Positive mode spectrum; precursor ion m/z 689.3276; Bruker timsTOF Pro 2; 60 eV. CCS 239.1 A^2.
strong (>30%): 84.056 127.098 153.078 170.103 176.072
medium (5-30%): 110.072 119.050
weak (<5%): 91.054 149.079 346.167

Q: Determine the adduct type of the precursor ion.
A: [2M+H]+
Q: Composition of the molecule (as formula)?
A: C16H20N6O3
Q: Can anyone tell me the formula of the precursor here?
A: C32H41N12O6+
Q: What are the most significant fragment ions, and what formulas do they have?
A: 176.072 C10H10NO2+; 170.103 C6H12N5O+; 153.078 C6H9N4O+; 127.098 C5H11N4+; 84.056 C3H6N3+
Q: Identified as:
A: 3-[1-(4-methyl-4H-1,2,4-triazol-3-yl)ethyl]-1-[1-(3-oxo-3,4-dihydro-2H-1,4-benzoxazin-6-yl)ethyl]urea
Q: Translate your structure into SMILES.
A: n1(C)cnnc1C(C)NC(=O)NC(C)c1ccc2c(c1)NC(=O)CO2
